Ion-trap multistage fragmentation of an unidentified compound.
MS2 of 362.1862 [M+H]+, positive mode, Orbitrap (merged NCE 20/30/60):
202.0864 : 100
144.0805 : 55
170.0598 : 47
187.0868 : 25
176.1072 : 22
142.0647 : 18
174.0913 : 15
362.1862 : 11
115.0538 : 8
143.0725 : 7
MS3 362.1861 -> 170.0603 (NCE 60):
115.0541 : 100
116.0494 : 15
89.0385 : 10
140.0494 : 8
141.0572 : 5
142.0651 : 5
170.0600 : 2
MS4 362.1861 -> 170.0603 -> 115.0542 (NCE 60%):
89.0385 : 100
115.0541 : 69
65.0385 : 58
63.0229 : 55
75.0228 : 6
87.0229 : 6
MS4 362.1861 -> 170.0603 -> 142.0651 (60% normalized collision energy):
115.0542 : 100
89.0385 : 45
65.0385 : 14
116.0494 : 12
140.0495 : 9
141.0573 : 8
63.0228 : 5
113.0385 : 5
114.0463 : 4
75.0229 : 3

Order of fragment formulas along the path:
C22H24N3O2+ -(C11H16N2O)-> C11H8NO+ -(C2HNO)-> C9H7+
C22H24N3O2+ -(C11H16N2O)-> C11H8NO+ -(CO)-> C10H8N+
Give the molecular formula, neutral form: C22H23N3O2
Structural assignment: COCCn1c(C(=O)NCCc2c[nH]c3ccccc23)cc2ccccc21
